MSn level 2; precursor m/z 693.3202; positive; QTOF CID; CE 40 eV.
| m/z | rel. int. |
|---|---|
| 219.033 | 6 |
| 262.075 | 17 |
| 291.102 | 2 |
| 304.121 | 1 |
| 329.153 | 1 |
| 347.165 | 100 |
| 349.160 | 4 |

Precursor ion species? [2M+H]+. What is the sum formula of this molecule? C18H23ClN4O. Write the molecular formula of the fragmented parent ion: C36H47Cl2N8O2+. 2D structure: Cc1cn(-c2ccccc2Cl)nc1C(=O)N1CCNC(C(C)C)C1. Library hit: (3S)-1-[1-(2-chlorophenyl)-4-methyl-1H-pyrazole-3-carbonyl]-3-(propan-2-yl)piperazine.
